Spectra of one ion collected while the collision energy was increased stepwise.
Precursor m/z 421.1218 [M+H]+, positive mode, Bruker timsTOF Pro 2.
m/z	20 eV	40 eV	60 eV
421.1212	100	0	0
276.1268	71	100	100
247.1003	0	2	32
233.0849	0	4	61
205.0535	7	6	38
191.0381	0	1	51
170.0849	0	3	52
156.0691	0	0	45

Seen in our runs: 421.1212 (C18H22ClN6O2S+) tops the low-energy scan, 276.1268 (C15H19ClN3+) tops the high-energy scan.
{"formula": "C18H21ClN6O2S", "smiles": "Cn1nncc1S(=O)(=O)N1Cc2cnn(-c3ccccc3Cl)c2CC(C)(C)C1"}
